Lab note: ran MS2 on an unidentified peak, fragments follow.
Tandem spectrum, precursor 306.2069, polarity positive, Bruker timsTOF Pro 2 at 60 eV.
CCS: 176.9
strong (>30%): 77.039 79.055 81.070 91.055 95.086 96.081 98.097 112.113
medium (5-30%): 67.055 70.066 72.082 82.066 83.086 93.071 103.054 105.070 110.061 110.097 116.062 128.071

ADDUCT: [M+H]+
PRECURSOR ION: C18H28NO3+
FRAGMENTS: 112.113 C7H14N+, 98.097 C6H12N+, 79.055 C6H7+
FORMULA: C18H27NO3
SMILES: Cc1ccc(C)c(OCCN2CCCC(CC(=O)O)CC2)c1
